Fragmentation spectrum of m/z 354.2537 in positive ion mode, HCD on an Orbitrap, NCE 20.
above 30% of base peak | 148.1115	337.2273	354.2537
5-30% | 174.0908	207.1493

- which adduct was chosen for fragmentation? [M+H]+
- Formula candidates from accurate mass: C22H31N3O (-0.8 ppm), C14H35N5O3S (+1.0 ppm), C14H33ClFN7 (-1.6 ppm), C19H32FN3O2 (-4.1 ppm); 7 CHNOPSFCl formulas within 5 ppm
- Which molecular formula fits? C22H31N3O
- Can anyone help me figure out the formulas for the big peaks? 337.2273 C22H29N2O+, 207.1493 C12H19N2O+, 148.1115 C10H14N+
- Molecular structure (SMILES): CN(C(=O)NCC1(N)C2CC3CC(C2)CC1C3)C1Cc2ccccc2C1
- Known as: 1-[(2-aminoadamantan-2-yl)methyl]-3-(2,3-dihydro-1H-inden-2-yl)-3-methylurea
